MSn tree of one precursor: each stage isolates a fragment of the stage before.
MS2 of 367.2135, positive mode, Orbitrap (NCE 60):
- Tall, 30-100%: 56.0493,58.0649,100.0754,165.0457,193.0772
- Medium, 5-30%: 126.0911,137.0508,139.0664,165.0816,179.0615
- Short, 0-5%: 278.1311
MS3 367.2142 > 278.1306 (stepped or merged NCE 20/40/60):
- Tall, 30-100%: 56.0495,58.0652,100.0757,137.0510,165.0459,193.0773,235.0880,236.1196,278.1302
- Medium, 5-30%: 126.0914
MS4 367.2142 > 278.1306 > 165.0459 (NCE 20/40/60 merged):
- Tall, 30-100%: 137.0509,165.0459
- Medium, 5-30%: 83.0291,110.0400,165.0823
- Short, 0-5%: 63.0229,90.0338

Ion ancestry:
C18H28FN4O3+ -(C4H11NO)-> C14H17FN3O2+ -(C6H11NO)-> C8H6FN2O+
Q: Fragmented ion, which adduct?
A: [M+H]+
Q: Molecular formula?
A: C18H27FN4O3
Q: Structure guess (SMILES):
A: CC(=O)N1CCCN(c2ccc(F)cc2NC(=O)NC(C)(C)CO)CC1
